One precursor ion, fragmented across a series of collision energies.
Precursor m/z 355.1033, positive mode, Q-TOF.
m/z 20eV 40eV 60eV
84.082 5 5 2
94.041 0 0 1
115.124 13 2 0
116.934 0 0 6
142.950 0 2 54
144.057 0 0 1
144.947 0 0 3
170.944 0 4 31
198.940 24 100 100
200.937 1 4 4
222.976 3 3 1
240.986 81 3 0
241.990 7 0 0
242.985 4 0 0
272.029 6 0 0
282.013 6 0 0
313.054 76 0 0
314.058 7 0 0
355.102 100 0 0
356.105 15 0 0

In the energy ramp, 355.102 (C16H24BrN2O2+) starts as the base peak and 198.940 (C7H4BrO2+) ends as it.
ADDUCT	[M+H]+
FRAGMENTS	313.054 C13H18BrN2O2+, 240.986 C10H10BrO2+, 198.940 C7H4BrO2+, 170.944 C6H4BrO+, 142.950 C5H4Br+, 115.124 C6H15N2+
FORMULA	C16H23BrN2O2
SMILES	CNC1CCN(C(=O)c2ccc(Br)cc2OC(C)C)CC1
